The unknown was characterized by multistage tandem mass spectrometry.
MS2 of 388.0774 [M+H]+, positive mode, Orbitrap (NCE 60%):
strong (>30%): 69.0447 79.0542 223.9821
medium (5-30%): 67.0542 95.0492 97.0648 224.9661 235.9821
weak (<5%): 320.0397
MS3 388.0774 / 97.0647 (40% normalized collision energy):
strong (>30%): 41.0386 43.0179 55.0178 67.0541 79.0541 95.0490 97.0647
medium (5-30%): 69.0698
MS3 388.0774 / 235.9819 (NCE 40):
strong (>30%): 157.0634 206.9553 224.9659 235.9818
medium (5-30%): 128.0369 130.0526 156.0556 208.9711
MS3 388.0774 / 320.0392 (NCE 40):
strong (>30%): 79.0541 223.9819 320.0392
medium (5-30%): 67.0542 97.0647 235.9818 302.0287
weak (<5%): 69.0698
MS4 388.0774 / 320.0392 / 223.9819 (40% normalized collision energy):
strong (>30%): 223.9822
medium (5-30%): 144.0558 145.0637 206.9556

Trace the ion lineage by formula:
C17H19BrN5O+, minus C11H10BrN5 gives C6H9O+
C17H19BrN5O+, minus C8H12N2O gives C9H7BrN3+
C17H19BrN5O+, minus C3H4N2 gives C14H15BrN3O+, minus C6H8O gives C8H7BrN3+
Candidate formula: C17H18BrN5O. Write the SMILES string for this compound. OC1CC(Cn2ccnc2)CC1Nc1nccc2c(Br)cncc12.
